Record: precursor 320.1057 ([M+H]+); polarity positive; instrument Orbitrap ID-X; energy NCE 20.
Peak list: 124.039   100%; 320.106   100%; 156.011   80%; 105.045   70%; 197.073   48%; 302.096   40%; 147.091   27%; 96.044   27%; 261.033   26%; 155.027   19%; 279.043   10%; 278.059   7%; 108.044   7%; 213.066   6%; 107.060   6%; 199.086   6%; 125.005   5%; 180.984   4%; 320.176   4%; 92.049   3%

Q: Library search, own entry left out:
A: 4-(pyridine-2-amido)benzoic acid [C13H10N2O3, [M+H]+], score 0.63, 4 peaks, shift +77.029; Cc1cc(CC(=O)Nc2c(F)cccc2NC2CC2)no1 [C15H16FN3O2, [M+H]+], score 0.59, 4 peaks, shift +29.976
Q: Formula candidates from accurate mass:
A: C10H18ClN7OS (+0.7 ppm), C15H17N3O3S (-2.0 ppm), C10H20F2NO6P (-3.8 ppm), C11H20ClF2NO5 (-4.3 ppm), C15H15ClFN5 (-4.9 ppm); 31 CHNOPSFCl formulas within 5 ppm
Q: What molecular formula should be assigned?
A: C15H17N3O3S
Q: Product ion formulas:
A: 197.073 C9H13N2OS+, 156.011 C6H6NO2S+, 105.045 C6H5N2+
Q: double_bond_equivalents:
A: 9
Q: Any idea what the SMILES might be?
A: O=C(Nc1ccc(S(=O)(=O)NC(C)C)cc1)c1ccccn1
Q: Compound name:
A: N-{4-[(isopropylamino)sulfonyl]phenyl}-2-pyridinecarboxamide
